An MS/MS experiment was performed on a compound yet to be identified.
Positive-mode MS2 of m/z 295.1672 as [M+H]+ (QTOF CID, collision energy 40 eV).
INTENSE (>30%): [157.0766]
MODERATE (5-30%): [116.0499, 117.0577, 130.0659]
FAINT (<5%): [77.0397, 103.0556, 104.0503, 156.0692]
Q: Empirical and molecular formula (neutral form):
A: C16H18N6
Q: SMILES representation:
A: c1ccc(-n2ccc(CNC3CCc4ncnn4C3)n2)cc1
